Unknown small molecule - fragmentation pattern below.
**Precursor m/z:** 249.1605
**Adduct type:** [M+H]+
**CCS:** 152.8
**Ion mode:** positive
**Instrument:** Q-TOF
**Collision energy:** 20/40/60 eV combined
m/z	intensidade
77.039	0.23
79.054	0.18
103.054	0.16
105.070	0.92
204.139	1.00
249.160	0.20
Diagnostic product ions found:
77.039 = phenyl
Based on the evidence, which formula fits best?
C14H20N2O2
Calc. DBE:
6
Please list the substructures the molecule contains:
amide, tertiary amine, benzene ring, morpholine
Translate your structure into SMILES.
CC1OCCN(CCc2ccccc2)C1C(N)=O
